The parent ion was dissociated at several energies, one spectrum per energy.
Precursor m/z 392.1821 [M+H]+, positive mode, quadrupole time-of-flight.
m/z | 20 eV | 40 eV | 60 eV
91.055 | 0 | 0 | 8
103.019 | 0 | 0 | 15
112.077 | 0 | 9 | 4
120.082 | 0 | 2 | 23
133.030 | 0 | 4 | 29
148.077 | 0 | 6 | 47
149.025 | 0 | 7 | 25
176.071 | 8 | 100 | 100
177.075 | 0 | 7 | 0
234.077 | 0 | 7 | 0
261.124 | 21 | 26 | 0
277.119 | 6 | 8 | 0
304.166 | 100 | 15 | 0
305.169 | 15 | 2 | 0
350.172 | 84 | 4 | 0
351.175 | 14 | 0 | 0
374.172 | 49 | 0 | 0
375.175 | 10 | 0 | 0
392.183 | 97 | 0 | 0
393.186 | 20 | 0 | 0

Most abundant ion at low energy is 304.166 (C16H22N3O3+); at high energy it is 176.071 (C10H10NO2+).
Fragments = 374.172 C19H24N3O5+; 350.172 C17H24N3O5+; 304.166 C16H22N3O3+; 261.124 C14H17N2O3+; 176.071 C10H10NO2+; 148.077 C9H10NO+; 133.030 C8H5O2+; 120.082 C8H10N+
Formula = C19H25N3O6
Smiles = CC(=O)N(CC(=O)O)CC1CN(C(=O)c2cccc(C(=O)N(C)C)c2)CCO1
